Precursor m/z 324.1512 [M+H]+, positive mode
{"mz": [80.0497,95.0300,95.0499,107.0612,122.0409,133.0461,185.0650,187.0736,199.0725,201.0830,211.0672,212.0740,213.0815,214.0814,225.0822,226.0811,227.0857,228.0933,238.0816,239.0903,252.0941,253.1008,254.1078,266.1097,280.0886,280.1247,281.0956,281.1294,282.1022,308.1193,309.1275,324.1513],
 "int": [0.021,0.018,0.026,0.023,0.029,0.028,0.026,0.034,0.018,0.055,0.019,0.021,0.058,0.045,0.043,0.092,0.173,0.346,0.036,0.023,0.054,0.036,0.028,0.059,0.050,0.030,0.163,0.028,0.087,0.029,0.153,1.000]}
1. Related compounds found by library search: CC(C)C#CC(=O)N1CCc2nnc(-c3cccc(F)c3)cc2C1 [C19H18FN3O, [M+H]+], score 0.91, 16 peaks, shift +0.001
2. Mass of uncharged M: 323.1434
3. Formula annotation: C19H18FN3O
4. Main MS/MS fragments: 309.1275 C18H16FN3O+, 281.0956 C16H12FN3O+, 266.1097 C16H13FN3+, 228.0933 C13H11FN3+, 213.0815 C13H10FN2+
5. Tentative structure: CC(C)C#CC(=O)N1CCc2nnc(-c3ccc(F)cc3)cc2C1
6. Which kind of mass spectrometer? Bruker timsTOF Pro 2
7. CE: 20/40/60 eV combined
8. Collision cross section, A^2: 187.6
